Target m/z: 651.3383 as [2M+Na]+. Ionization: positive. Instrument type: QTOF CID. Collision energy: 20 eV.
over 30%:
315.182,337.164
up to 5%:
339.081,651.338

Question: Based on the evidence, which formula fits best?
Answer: C17H22N4O2
Question: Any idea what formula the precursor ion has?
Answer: C34H44N8NaO4+
Question: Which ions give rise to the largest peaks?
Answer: 337.164 C17H22N4NaO2+
